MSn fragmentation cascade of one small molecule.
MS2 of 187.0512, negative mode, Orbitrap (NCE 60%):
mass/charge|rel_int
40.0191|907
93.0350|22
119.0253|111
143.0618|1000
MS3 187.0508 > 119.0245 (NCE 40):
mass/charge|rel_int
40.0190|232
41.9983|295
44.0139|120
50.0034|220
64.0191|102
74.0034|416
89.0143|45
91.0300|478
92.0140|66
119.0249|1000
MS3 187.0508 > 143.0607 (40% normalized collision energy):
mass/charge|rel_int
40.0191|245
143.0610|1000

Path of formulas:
C10H7N2O2- -(CO2)-> C9H7N2-
{"adduct": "[M-H]-", "formula": "C10H8N2O2", "class": "Organoheterocyclic compounds / Azoles", "smiles": "O=C(O)c1cnc(-c2ccccc2)[nH]1"}
